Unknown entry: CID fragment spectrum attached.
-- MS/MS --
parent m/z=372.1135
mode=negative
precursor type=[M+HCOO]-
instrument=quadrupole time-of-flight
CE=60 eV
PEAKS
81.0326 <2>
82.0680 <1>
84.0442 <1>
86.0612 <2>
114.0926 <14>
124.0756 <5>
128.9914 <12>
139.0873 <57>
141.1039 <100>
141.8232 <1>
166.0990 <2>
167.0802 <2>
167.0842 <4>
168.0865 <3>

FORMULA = C15H19ClFN3O2
NAME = 2-({[(4-chloro-2-fluorophenyl)methyl]carbamoyl}amino)-N-methylcyclopentane-1-carboxamide
SMILES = CNC(=O)C1CCCC1NC(=O)NCc1ccc(Cl)cc1F
